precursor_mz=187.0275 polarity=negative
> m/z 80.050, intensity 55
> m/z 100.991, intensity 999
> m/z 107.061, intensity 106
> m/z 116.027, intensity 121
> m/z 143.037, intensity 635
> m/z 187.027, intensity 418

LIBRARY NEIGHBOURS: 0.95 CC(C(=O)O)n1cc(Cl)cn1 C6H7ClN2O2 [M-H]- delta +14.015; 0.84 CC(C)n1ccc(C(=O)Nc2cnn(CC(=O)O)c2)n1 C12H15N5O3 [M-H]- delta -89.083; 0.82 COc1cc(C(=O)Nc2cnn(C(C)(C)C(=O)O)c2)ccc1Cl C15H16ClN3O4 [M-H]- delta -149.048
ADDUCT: [M-H]-
FORMULA: C7H9ClN2O2
FRAGMENTS: 143.037 C6H8ClN2-, 107.061 C6H7N2-, 100.991 C3H2ClN2-
NEUTRAL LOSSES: CO2 (carbon dioxide) to 143.037
SMILES: c1nn(C(CC)C(=O)O)cc1Cl
INSTRUMENT: Orbitrap ID-X
COLLISION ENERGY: NCE 30%
